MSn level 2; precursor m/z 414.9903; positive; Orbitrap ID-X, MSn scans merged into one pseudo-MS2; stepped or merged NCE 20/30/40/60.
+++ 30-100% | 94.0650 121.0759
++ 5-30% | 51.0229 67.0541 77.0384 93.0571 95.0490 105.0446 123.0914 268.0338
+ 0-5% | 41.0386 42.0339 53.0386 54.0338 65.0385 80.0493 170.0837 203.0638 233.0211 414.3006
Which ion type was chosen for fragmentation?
[M+H]+
Formula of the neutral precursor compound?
C15H14N2O4S4
Which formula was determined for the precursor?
C15H15N2O4S4+
SMILES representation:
Cc1cccc(NS(=O)(=O)c2cccs2)c1NS(=O)(=O)c1cccs1
What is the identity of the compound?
N-{2-methyl-6-[(2-thienylsulfonyl)amino]phenyl}-2-thiophenesulfonamide
